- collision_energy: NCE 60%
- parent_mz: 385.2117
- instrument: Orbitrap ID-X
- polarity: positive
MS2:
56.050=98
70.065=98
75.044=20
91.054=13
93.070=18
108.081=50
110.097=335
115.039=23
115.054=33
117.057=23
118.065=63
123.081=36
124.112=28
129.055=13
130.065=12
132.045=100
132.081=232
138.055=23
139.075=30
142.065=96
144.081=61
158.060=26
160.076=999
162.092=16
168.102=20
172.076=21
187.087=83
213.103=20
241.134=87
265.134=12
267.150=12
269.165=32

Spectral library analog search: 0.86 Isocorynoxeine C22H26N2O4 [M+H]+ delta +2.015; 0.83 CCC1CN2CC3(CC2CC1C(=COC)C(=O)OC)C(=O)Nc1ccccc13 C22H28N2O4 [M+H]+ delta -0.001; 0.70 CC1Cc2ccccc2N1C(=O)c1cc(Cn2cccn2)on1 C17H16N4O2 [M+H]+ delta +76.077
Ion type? [M+H]+
Mass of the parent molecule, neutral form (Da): 384.2049
Possible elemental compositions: C20H30F2N2OS (-0.7 ppm), C22H28N2O4 (-1.3 ppm), C16H34Cl2N4O2 (-3.8 ppm); 31 CHNOPSFCl formulas within 5 ppm
Q: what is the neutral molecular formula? C22H28N2O4
Which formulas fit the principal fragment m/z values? 241.134 C15H17N2O+; 160.076 C10H10NO+; 142.065 C10H8N+; 132.081 C9H10N+; 132.045 C8H6NO+; 110.097 C7H12N+; 70.065 C4H8N+; 56.050 C3H6N+
Give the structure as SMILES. CCC1CN2CCC3(C(=O)Nc4ccccc43)C2CC1C(=COC)C(=O)OC
Natural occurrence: Uncaria rhynchophylla, Uncaria tomentosa, Uncaria attenuata, Mitragyna speciosa and 23 more
